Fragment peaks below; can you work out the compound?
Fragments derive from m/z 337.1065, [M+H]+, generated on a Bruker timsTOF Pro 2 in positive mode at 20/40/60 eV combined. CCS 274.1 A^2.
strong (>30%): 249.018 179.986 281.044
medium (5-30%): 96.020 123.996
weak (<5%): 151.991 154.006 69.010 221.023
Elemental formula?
C15H17ClN4O3
Q: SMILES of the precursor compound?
COC(=O)c1cc(NC(=O)c2ncn(C(C)(C)C)n2)ccc1Cl
